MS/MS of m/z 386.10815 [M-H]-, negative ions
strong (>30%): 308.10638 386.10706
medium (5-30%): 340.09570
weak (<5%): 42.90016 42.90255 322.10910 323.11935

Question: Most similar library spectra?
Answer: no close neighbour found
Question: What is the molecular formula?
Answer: C18H18FN5O2S
Question: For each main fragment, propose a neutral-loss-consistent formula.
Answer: 308.10638 C17H13FN4O-
Question: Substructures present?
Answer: methoxy; aniline nitrogen; benzene ring; aryl fluoride
Question: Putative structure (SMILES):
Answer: COc1cc(F)ccc1-c1ncnc(Nc2cccc(CS(C)(=N)=O)c2)n1
Question: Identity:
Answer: Atuveciclib
Question: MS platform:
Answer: Orbitrap ID-X
Question: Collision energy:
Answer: 20% (normalized)
